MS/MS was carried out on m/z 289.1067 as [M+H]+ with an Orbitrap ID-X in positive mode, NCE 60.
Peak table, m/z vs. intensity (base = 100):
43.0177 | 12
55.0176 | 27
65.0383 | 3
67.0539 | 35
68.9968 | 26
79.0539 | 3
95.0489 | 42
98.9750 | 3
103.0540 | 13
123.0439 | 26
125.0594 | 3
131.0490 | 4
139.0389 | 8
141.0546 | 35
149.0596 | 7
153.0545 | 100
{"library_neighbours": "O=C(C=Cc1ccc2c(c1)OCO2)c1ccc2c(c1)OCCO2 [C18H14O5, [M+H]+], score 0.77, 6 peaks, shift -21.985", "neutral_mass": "288.0998", "candidate_formulas": "C16H16O5 (-1.2 ppm), C11H17ClN4O3 (+1.8 ppm), C7H18F2N6S2 (-2.8 ppm), C9H16N6O3S (-3.6 ppm), C9H22ClN2O4P (-4.0 ppm); 21 CHNOPSFCl formulas within 5 ppm", "formula": "C16H16O5", "rdbe": "9", "class": "Phenylpropanoids and polyketides > Linear 1,3-diarylpropanoids", "smiles": "COc1cc(O)cc(O)c1CCC(=O)c1ccc(O)cc1", "name": "Loureirin D", "reported_from": "Dracaena cochinchinensis"}
